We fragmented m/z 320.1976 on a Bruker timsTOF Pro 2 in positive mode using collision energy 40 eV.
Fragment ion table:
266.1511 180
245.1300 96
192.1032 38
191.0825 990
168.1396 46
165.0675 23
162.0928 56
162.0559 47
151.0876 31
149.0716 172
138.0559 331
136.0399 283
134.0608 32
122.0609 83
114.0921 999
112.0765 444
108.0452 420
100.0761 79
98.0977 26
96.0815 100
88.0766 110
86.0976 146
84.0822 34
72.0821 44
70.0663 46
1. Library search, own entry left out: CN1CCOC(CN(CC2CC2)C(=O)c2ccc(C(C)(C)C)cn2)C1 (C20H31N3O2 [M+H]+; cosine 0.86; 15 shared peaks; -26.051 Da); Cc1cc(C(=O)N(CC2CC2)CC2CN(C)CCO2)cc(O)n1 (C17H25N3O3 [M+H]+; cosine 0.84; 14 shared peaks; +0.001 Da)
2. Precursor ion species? [M+H]+
3. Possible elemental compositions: C10H25N9OS (+0.1 ppm), C17H25N3O3 (+2.3 ppm), C17H25F4N (-6.2 ppm), C17H28ClF2N (+7.8 ppm); 17 CHNOPSFCl formulas within 10 ppm
4. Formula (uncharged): C17H25N3O3
5. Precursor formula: C17H26N3O3+
6. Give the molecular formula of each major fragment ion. 191.0825 C10H11N2O2+; 138.0559 C7H8NO2+; 114.0921 C6H12NO+; 112.0765 C6H10NO+; 108.0452 C6H6NO+
7. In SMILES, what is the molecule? Cc1cc(O)nc(C(=O)N(CC2CC2)CC2CN(C)CCO2)c1
